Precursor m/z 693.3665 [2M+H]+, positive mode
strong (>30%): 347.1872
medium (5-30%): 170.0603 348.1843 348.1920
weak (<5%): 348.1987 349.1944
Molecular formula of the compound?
C21H22N4O
Which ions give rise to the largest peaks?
347.1872 C21H23N4O+, 170.0603 C11H8NO+
Which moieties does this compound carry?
amide, benzene ring, pyridine, pyrrolidine
Enter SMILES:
O=C(Cc1cccc2cccnc12)NCc1ccnc(N2CCCC2)c1
Which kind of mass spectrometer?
Bruker timsTOF Pro 2
Collision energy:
40 eV
CCS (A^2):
254.2
